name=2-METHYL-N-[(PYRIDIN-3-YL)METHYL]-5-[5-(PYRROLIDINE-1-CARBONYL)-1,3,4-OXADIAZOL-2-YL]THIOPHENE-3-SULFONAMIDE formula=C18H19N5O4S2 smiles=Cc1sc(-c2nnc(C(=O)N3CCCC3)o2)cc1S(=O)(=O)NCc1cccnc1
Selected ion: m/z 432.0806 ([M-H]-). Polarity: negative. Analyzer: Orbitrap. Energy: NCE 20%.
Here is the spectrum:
48.0104  3
64.9696  31 HO2S-
169.0067  100
262.0645  3
264.0801  3
364.0701  2
386.0518  8
432.0795  98 C18H18N5O4S2-
